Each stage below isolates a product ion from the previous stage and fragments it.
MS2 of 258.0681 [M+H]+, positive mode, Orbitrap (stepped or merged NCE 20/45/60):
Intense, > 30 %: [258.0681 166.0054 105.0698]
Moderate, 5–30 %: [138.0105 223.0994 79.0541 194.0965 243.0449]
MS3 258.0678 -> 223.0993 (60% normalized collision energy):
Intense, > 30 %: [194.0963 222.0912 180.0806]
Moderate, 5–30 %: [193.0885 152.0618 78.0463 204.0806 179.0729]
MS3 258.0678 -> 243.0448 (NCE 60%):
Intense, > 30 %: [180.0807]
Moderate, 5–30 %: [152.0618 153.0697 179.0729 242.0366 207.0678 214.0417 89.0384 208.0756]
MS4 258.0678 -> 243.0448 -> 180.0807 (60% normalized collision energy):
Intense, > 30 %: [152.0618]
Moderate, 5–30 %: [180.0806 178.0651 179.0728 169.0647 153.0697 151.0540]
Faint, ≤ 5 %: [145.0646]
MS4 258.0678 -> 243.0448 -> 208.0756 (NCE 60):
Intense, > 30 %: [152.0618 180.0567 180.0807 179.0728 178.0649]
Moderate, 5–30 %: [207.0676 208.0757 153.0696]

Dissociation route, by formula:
C15H13ClNO+ -(Cl)-> C15H13NO+
C15H13ClNO+ -(CH3)-> C14H10ClNO+ -(CClO)-> C13H10N+
C15H13ClNO+ -(CH3)-> C14H10ClNO+ -(Cl)-> C14H10NO+
Formula: C15H12ClNO
Smiles: c12ccc(Cl)cc1OCC(c1ccc(C)cc1)=N2
